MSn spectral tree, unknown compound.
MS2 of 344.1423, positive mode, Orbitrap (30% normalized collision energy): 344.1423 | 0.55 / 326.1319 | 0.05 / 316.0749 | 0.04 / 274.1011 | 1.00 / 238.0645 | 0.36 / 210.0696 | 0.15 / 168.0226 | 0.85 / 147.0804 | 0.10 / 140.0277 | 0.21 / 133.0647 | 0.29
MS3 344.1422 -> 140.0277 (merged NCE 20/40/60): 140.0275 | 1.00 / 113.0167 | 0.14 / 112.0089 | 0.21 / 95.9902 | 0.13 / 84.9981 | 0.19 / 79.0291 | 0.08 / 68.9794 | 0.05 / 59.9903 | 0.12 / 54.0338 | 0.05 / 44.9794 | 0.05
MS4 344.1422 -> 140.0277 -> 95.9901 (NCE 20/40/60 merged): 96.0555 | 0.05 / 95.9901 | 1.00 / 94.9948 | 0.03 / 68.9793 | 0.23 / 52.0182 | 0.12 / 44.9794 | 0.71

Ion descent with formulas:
C18H22N3O2S+ -(C13H16O2)-> C5H6N3S+ -(CH4N2)-> C4H2NS+
{"adduct": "[M+H]+", "formula": "C18H21N3O2S", "smiles": "Cc1ccc(C(=O)CSc2ccc(NC(=O)C(C)C)nn2)c(C)c1"}
